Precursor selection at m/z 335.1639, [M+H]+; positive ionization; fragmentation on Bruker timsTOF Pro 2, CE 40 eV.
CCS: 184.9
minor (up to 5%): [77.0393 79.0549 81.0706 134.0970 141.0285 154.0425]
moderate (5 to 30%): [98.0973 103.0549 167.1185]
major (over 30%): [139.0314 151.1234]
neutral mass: 334.1560
formula: C17H23ClN4O
precursor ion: C17H24ClN4O+
fragments: 139.0314 C8H8Cl+; 103.0549 C8H7+; 98.0973 C6H12N+
groups: alcohol; secondary amine; benzene ring; aryl chloride
smiles: Cc1ccc(CNC2CCCCC2n2cc(CO)nn2)cc1Cl
